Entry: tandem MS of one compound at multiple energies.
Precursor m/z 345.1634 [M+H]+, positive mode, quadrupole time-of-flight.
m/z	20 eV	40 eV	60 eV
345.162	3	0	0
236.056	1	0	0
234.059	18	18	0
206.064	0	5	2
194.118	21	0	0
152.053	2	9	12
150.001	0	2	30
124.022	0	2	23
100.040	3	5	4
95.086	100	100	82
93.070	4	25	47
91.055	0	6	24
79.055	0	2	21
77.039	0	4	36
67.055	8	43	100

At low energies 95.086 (C7H11+) dominates the spectrum; 67.055 (C5H7+) does so at high energies.
Deduce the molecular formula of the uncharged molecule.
C19H24N2O2S
Give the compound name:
N-(dicyclopropylmethyl)-4-(3,4-dihydro-2H-1,4-benzothiazin-4-yl)-4-oxobutanamide
Compound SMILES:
O=C(CCC(=O)N1CCSc2ccccc21)NC(C1CC1)C1CC1
